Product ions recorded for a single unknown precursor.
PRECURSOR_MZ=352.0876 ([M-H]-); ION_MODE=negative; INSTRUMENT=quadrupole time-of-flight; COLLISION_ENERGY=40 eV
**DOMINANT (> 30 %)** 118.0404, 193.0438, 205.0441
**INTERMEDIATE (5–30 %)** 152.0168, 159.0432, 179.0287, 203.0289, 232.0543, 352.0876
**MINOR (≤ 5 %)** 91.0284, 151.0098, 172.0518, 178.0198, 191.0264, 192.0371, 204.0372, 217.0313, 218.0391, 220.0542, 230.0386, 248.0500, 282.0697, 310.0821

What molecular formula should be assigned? C17H15N5O2S. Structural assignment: Cc1sc2[nH]c(CCc3nc(-c4ccccn4)no3)nc(=O)c2c1C.
